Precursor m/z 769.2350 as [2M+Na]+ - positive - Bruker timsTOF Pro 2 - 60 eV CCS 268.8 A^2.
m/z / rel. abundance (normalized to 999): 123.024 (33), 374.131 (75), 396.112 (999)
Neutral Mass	373.1227
Precursor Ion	C44H32F2N6NaO4+
Formula	C22H16FN3O2
Smiles	Cc1ccc(-c2nc3ccccc3nc2O)c(NC(=O)c2ccccc2F)c1
